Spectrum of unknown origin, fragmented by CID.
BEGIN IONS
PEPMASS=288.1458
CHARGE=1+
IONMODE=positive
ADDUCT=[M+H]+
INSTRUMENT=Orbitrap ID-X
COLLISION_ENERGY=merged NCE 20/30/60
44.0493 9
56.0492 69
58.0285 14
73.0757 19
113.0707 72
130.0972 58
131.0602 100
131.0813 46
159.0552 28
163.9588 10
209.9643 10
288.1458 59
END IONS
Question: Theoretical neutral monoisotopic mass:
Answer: 287.1382
Question: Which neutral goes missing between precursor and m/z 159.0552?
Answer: C5H11N3O
Question: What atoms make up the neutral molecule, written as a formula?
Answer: C14H17N5O2
Question: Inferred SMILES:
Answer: O=C(NC)NC1CN(C(=O)Cc2ccc3cn[nH]c3c2)C1
